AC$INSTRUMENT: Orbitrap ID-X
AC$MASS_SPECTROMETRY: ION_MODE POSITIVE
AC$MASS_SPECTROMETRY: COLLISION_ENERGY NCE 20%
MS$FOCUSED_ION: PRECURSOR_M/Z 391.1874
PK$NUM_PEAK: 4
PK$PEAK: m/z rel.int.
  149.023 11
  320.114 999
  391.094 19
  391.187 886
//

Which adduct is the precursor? [M+H]+. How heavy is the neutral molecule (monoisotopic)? 390.1804. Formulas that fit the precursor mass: C21H22N6O2 (-0.8 ppm), C23H25F3O2 (-1.4 ppm), C11H28FN6O6P (+2.4 ppm), C11H31N6O5PS (-3.3 ppm), C21H24F6 (+4.9 ppm); 58 CHNOPSFCl formulas within 5 ppm. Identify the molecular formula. C21H22N6O2. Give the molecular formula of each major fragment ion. 320.114 C17H14N5O2+. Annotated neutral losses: C4H9N (pyrrolidine) to 320.114. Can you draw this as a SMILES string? n1c(-c2ccc(OC)cc2)cc2c3nnc(CCC(=O)N4CCCC4)n3ccn12. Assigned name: 3-[9-(4-METHOXYPHENYL)PYRAZOLO[1,5-A][1,2,4]TRIAZOLO[3,4-C]PYRAZIN-3-YL]-1-(1-PYRROLIDINYL)-1-PROPANONE.
